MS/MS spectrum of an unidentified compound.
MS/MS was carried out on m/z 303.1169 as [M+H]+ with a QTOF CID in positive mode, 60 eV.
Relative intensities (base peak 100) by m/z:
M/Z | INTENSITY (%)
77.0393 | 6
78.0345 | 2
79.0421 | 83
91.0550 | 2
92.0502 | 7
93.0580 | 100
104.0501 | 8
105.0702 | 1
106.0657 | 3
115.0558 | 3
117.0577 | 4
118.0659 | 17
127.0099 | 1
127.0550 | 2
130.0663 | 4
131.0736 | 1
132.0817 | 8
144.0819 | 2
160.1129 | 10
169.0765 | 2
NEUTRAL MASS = 302.1089
PRECURSOR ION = C16H19N2O2S+
FORMULA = C16H18N2O2S
SMILES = O=S(=O)(c1cccnc1)N(c1ccccc1)C1CCCC1
